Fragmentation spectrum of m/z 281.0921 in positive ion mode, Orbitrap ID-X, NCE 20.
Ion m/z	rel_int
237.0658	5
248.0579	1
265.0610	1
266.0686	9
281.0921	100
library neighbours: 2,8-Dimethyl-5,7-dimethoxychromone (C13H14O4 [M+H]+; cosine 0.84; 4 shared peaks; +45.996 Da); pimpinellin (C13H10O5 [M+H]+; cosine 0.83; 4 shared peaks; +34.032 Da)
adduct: [M+H]+
formula: C16H12N2O3
fragments: 266.0686 C15H10N2O3+, 237.0658 C14H9N2O2+
neutral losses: CH3 (a methyl radical) to 266.0686
rdbe: 12
class: Alkaloids and derivatives / Indolonaphthyridine alkaloids
smiles: COc1c(OC)c2nccc3c4ccccc4n(c1=O)c23
name: 4,5-DIMETHOXYCANTHIN-6-ONE
main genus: Picrasma
